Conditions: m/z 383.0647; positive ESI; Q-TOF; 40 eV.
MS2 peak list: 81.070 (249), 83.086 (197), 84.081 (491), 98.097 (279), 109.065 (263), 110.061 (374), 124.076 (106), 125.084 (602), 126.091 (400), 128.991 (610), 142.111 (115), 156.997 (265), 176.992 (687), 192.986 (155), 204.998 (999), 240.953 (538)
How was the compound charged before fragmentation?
[M+H]+
State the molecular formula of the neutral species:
C14H17ClF2N2O4S
Assigned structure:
CC1(C)NC(=O)CCC1NS(=O)(=O)c1ccc(OC(F)F)c(Cl)c1
